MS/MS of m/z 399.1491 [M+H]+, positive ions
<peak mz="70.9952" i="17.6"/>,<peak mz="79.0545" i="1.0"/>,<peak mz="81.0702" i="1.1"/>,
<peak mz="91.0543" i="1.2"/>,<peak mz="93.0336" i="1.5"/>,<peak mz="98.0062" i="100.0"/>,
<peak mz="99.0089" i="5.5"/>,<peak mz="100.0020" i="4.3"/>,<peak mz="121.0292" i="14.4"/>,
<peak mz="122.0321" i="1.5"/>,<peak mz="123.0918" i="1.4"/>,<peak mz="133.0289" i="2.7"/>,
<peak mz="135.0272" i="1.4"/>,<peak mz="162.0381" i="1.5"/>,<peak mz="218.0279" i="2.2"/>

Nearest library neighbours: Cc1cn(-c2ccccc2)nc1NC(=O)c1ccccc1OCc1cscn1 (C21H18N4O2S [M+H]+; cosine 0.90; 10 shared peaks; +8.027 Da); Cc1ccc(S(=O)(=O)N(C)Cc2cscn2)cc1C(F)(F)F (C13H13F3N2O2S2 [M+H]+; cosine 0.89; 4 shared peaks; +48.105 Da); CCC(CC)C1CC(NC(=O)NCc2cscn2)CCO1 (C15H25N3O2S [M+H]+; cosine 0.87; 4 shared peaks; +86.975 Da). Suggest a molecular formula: C20H22N4O3S. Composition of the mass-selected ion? C20H23N4O3S+. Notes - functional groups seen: amide; benzene ring; thiazole. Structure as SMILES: Cc1nc(C2(NC(=O)c3ccc(OCc4cscn4)cc3)CCCCC2)no1. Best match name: N-[1-(5-methyl-1,2,4-oxadiazol-3-yl)cyclohexyl]-4-[(1,3-thiazol-4-yl)methoxy]benzamide. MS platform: Bruker timsTOF Pro 2. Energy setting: 60 eV. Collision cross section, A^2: 200.7.
